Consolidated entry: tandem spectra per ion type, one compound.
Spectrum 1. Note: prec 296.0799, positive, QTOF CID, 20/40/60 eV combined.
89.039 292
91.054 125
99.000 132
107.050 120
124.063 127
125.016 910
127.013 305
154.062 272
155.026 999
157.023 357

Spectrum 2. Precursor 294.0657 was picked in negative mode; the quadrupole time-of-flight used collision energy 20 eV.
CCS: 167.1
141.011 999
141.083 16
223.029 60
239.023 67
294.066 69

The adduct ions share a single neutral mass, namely 295.0726 from 296.0799 as [M+H]+; 295.0730 from 294.0657 as [M-H]-.
formula: C13H14ClN3O3
fragments: from the [M+H]+ precursor, 155.026 C8H8ClO+; 154.062 C6H8N3O2+; 125.016 C7H6Cl+; 99.000 C5H4Cl+; 89.039 C7H5+
smiles: CCc1nonc1NC(=O)COc1ccc(Cl)cc1C
